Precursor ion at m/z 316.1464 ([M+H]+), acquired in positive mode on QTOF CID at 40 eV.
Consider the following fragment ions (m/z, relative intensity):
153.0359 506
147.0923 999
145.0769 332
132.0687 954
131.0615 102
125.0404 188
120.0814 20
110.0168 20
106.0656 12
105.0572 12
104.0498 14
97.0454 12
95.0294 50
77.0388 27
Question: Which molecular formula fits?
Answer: C17H18FN3O2
Question: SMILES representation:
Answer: c1(C(=O)NC(c2nccc(C)n2)C2CC2)ccc(F)c(OC)c1
